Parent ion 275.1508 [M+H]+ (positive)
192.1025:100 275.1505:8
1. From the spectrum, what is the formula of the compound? C14H18N4O2
2. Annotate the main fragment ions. 192.1025 C11H14NO2+
3. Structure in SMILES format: c1cccc2c1OC(CN(C)Cc1ncnn1C)CO2
4. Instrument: Bruker timsTOF Pro 2
5. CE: 20 eV
6. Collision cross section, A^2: 158.4
